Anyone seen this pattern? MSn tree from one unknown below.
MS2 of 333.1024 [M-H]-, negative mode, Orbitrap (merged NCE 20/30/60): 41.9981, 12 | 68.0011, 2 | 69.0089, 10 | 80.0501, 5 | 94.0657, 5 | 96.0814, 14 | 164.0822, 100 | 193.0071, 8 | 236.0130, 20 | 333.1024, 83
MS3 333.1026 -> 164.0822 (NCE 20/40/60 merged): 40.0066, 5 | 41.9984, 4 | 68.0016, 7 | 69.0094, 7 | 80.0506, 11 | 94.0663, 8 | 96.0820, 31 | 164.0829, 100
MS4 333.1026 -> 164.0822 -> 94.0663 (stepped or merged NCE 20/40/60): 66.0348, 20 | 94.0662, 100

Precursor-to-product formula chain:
C15H17N4O3S- -(C7H7NO2S)-> C8H10N3O- -(C2H2N2O)-> C6H8N-
formula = C15H18N4O3S
smiles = CCC(C#N)(CC)c1nc(Cc2cccc(S(N)(=O)=O)c2)no1
